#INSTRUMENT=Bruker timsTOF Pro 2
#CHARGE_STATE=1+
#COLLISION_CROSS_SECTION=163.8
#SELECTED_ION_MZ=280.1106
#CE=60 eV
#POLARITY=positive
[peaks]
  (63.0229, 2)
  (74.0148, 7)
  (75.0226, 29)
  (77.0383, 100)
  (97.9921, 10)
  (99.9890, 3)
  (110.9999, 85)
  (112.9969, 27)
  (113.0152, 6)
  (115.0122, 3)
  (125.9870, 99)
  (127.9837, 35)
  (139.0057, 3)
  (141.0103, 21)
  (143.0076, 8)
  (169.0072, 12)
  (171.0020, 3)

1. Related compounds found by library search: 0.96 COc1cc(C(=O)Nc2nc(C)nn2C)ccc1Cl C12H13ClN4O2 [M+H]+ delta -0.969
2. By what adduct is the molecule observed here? [M+H-H2O]+
3. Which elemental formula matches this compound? C15H20ClNO3
4. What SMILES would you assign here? COc1cc(C(=O)N2CCCC2C(C)(C)O)ccc1Cl
5. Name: 2-[1-(4-chloro-3-methoxybenzoyl)pyrrolidin-2-yl]propan-2-ol
